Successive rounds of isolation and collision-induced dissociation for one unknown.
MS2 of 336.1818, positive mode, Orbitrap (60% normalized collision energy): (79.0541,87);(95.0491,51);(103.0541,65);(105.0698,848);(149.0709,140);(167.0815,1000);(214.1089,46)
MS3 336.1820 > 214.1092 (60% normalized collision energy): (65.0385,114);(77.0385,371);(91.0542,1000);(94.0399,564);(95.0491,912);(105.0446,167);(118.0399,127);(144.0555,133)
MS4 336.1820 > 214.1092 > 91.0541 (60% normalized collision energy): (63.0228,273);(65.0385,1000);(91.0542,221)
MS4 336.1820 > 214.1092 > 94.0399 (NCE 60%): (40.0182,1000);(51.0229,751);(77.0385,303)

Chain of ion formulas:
C19H22N5O+ -(C8H10O)-> C11H12N5+ -(C4H5N5)-> C7H7+
C19H22N5O+ -(C8H10O)-> C11H12N5+ -(C7H8N2)-> C4H4N3+
1. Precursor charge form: [M+H]+
2. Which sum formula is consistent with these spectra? C19H21N5O
3. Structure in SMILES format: CC(c1ccccc1)n1ccc(NC(=O)c2n[nH]c3c2CCCC3)n1
